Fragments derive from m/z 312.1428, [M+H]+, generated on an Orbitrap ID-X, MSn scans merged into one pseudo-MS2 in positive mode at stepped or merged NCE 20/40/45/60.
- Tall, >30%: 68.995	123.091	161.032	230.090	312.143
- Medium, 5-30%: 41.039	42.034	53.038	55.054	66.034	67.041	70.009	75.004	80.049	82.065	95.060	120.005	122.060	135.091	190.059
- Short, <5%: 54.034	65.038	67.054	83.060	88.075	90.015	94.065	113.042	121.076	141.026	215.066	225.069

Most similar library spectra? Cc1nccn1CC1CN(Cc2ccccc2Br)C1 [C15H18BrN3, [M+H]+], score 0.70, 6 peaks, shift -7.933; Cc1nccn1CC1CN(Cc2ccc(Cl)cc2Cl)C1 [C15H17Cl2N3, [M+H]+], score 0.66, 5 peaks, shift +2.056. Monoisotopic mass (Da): 311.1358. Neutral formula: C14H16F3N5. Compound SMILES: Cc1nc(N2CC(Cn3ccnc3C)C2)cc(C(F)(F)F)n1.
